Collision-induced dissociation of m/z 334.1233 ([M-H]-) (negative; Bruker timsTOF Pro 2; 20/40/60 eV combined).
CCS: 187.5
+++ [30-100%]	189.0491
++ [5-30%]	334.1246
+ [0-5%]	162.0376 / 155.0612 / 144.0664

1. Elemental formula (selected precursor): C16H20N3O3S-
2. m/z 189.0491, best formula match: C10H9N2S-
3. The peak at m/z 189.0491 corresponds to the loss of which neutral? C6H11NO3
4. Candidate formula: C16H21N3O3S
5. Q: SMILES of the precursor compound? COCCC(CO)NC(=O)Nc1ncc(-c2ccccc2C)s1
6. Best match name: 3-(1-hydroxy-4-methoxybutan-2-yl)-1-[5-(2-methylphenyl)-1,3-thiazol-2-yl]urea
